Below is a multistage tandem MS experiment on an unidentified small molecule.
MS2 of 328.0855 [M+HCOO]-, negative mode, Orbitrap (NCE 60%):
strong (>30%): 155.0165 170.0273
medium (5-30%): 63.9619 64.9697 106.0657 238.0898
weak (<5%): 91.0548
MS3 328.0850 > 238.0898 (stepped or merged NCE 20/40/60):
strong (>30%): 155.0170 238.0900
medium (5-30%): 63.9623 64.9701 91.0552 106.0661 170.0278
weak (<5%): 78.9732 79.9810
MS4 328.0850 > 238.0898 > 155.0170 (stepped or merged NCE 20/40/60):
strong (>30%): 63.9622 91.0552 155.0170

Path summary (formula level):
C14H18NO6S- -(C2H2O4)-> C12H16NO2S- -(C5H9N)-> C7H7O2S-
{"formula": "C13H17NO4S", "smiles": "Cc1ccc(S(=O)(=O)N2CCCC(C(=O)O)C2)cc1"}
